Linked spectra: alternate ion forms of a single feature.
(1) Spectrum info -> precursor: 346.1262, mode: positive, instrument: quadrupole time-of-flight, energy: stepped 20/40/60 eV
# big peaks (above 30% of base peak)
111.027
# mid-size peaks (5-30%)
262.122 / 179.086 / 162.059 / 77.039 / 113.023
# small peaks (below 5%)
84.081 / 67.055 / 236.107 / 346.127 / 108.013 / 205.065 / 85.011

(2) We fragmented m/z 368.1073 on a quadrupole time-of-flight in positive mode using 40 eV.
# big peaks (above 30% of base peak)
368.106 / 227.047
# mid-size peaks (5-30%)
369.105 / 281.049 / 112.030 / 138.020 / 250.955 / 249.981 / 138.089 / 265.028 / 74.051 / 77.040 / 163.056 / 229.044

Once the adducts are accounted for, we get 345.1189 from 346.1262 as [M+H]+, 345.1181 from 368.1073 as [M+Na]+.
1. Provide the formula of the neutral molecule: C14H23N3O3S2
2. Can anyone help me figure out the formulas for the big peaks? from the [M+Na]+ precursor, 227.047 C7H12N2NaO3S+; 138.089 C6H13NNaO+
3. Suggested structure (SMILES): CC(c1cccs1)N(C)C(=O)NC1CCN(S(C)(=O)=O)CC1
4. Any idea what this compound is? 1-(1-methanesulfonylpiperidin-4-yl)-3-methyl-3-[1-(thiophen-2-yl)ethyl]urea
